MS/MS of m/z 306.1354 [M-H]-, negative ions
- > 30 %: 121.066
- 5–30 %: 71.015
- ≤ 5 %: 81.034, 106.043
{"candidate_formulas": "C17H17N5O (-2.1 ppm), C16H21NO5 (+2.3 ppm), C11H22ClF4N3 (-3.8 ppm), C17H22FNOS (+6.7 ppm), C16H22ClN3O (-8.0 ppm); 23 CHNOPSFCl formulas within 10 ppm", "formula": "C16H21NO5", "smiles": "C(=O)(O)C1COCCN1C(=O)CCOc1ccc(C)c(C)c1", "instrument": "Bruker timsTOF Pro 2", "collision_energy": "40 eV", "ccs": "173.3"}
